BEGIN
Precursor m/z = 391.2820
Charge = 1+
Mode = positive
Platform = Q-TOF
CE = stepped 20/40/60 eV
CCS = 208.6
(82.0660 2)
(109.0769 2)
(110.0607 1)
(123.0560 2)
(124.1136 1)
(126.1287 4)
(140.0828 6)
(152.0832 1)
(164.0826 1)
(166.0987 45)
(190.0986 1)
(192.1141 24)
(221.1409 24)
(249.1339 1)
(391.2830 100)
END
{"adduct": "[M+H]+", "formula": "C20H34N6O2", "smiles": "COc1cc(C)nc(N2CCN(CC(=O)NC3CCN(C(C)C)CC3)CC2)n1"}
